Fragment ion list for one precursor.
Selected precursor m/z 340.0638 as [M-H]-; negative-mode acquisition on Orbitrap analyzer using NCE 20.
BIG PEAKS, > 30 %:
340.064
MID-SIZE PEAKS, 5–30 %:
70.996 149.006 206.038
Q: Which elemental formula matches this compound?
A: C18H15NO4S
Q: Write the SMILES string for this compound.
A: COC(=O)c1ccc(C(=O)NCc2cc(-c3ccoc3)cs2)cc1
